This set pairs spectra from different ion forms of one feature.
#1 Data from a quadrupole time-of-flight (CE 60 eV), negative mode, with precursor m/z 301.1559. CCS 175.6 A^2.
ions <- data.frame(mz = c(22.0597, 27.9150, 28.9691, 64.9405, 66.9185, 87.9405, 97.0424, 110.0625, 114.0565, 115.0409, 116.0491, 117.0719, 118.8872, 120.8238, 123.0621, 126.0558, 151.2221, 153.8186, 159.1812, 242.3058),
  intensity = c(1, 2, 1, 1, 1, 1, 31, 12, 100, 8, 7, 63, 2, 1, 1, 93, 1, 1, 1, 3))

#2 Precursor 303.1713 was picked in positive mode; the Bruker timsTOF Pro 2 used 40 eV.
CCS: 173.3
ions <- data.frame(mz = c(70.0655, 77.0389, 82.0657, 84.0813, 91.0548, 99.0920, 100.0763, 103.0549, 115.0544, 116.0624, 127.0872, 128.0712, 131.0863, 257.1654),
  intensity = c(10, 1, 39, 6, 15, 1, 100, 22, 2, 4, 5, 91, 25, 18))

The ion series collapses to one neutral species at 302.1632 from 301.1559 as [M-H]-; 302.1640 from 303.1713 as [M+H]+.
- Which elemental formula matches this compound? C17H22N2O3
- Label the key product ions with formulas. from the [M+H]+ precursor, 131.0863 C10H11+; 128.0712 C6H10NO2+; 103.0549 C8H7+; 100.0763 C5H10NO+; 82.0657 C5H8N+
- What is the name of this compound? 1-({[(1-phenylcyclopropyl)methyl]carbamoyl}methyl)pyrrolidine-2-carboxylic acid
- Identify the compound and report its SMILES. O=C(CN1CCCC1C(=O)O)NCC1(c2ccccc2)CC1
